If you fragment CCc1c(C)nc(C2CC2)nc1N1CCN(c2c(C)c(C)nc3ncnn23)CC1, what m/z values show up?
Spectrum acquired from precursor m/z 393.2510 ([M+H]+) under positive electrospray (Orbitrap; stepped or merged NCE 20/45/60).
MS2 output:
Tall: 230.1652 [C14H20N3+],393.2498 [C21H29N8+]
Medium: 100.0754,142.1225,190.1086 [C9H12N5+],200.1181 [C12H14N3+],204.1496 [C12H18N3+]
Short: 94.0649,161.1073 [C10H13N2+],174.1026 [C10H12N3+],189.1259 [C11H15N3+],231.1606 [C13H19N4+],306.1602
